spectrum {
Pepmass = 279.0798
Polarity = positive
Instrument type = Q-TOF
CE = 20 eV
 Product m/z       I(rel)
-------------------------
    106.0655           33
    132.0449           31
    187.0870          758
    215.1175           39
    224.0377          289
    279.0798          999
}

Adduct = [M+H]+
Candidate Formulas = C13H14N2O3S (0.0 ppm), C10H18ClF3OS (+2.2 ppm), C15H15ClO3 (+5.6 ppm); 43 CHNOPSFCl formulas within 10 ppm
Formula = C13H14N2O3S
Smiles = C#CCNC(=O)c1ccc(N2CCCS2(=O)=O)cc1
